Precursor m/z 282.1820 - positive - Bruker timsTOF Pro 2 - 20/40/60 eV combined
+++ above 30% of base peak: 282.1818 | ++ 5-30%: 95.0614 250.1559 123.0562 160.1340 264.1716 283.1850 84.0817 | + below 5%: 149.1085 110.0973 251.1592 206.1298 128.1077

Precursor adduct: [M+H]+. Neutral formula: C14H23N3O3. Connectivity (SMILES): COCC1CN(C(=O)Cc2ccnn2C)CC(C)(C)O1.
